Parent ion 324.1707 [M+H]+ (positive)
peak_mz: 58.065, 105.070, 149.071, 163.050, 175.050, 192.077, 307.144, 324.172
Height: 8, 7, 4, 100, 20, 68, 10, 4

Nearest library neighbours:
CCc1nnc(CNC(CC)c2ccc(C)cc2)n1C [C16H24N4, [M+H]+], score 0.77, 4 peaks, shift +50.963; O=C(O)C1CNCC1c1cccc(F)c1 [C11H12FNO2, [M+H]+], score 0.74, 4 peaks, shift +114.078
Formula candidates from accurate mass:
C19H21N3O2 (+0.1 ppm), C11H22F5N3O2 (+0.6 ppm), C11H23ClFN7O (-0.7 ppm), C13H27Cl2N5 (-2.9 ppm), C16H22FN3O3 (-3.4 ppm); 15 CHNOPSFCl formulas within 5 ppm
What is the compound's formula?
C19H21N3O2
Main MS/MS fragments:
307.144 C19H19N2O2+, 192.077 C9H10N3O2+, 175.050 C9H7N2O2+, 163.050 C8H7N2O2+, 149.071 C8H9N2O+
SMILES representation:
C1(C)(C)CN(C(=O)Nc2cccc(C(N)=O)c2)C1c1ccccc1
MS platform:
Orbitrap ID-X
Collision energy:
20% (normalized)
